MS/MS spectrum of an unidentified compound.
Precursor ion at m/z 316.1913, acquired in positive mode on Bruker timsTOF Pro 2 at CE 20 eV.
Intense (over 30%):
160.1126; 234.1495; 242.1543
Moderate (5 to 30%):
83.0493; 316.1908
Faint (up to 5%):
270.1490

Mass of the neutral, [M+H]+ basis: 316.1913 - 1.0073 = 315.1840 Da
How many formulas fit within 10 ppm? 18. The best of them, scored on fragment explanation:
C19H25NO3 +1.8 ppm, 100%
C9H23F2N7O3 +3.1 ppm, 95%
C13H26N5O2P +5.1 ppm, 100%
C12H22FN7O2 +6.7 ppm, 100%
Tied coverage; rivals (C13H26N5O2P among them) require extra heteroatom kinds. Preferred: C19H25NO3, +1.8 ppm, RDBE 8.
Peak-by-peak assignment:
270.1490 C17H20NO2+, loss of ethanol (C2H6O)
242.1543 C16H20NO+, loss of C3H6O2 (methyl acetate or propionic acid)
234.1495 C14H20NO2+, loss of C5H6O
160.1126 C11H14N+, loss of C8H12O3
83.0493 C5H7O+, loss of C14H19NO2
Answer: C19H25NO3, CCOC(=O)C1(Cc2ccccc2)CCCN1C(=O)C1CC1C
